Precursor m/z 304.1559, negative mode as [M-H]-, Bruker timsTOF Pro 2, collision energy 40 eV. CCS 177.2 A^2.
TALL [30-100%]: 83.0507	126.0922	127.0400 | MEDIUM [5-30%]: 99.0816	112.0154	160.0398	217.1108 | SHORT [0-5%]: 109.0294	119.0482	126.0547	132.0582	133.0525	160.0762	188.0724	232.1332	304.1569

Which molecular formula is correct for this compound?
C17H23NO4
Enter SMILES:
C(C(=O)N1CCC(c2ccc(OC)cc2)C1)C(C)(C)C(=O)O
